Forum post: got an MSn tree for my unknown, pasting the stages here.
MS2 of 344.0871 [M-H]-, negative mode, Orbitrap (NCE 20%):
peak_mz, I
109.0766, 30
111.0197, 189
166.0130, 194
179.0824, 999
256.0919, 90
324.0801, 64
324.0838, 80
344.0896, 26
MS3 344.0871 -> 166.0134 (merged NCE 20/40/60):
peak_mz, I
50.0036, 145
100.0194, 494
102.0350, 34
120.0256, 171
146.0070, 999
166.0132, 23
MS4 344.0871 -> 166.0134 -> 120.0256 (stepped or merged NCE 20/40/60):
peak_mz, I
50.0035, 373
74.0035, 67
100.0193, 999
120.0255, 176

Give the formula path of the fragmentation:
C17H15FN3O2S- -(C9H10N2O2)-> C8H5FNS- -(CH2S)-> C7H3FN-
Question: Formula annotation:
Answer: C17H16FN3O2S
Question: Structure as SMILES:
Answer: N#Cc1ccc(F)c(CSc2nc(O)cc(=O)n2C2CCCC2)c1
